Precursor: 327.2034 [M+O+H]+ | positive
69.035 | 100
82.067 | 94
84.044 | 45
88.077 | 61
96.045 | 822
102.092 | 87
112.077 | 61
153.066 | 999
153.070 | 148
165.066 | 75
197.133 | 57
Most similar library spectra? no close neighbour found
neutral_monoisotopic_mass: 310.2005
Formula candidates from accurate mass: C12H27FN4O4 (-1.4 ppm), C15H26N4O3 (+2.3 ppm), C15H26F4N2 (-6.5 ppm), C10H24F2N8O (-9.4 ppm); 13 CHNOPSFCl formulas within 10 ppm
From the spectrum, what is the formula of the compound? C15H26N4O3
Parent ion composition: C15H27N4O4+
Exercise: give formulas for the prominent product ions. 153.066 C7H9N2O2+, 96.045 C5H6NO+, 69.035 C4H5O+
If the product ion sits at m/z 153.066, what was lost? C8H18N2O2
Any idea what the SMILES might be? O=c1c(CN(C)CC2CC(OC)CN2C)cn(C)c(=O)n1C
Which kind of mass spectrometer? Bruker timsTOF Pro 2
CE: 40 eV
CCS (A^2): 175.8
